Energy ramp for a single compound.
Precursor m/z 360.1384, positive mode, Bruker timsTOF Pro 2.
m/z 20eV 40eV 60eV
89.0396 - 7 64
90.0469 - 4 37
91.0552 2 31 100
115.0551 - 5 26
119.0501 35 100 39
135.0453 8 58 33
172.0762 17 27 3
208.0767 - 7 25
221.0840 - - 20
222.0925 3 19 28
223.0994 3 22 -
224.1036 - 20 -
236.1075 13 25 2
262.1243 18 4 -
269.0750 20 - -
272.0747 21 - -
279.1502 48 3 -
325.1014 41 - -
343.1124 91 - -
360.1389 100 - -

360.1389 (C18H22N3O3S+) rules the low-energy spectrum, and 91.0552 (C7H7+) rules the high-energy one.
Adduct:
[M+H]+
Fragment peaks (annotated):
343.1124 C18H19N2O3S+, 325.1014 C18H17N2O2S+, 272.0747 C15H14NO2S+, 269.0750 C15H13N2OS+, 223.0994 C15H13NO+, 222.0925 C15H12NO+, 221.0840 C15H11NO+, 208.0767 C14H10NO+
What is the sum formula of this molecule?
C18H21N3O3S
Please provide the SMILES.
Cc1ccc(NC(=O)c2cccc(CN)c2)cc1S(=O)(=O)NC1CC1
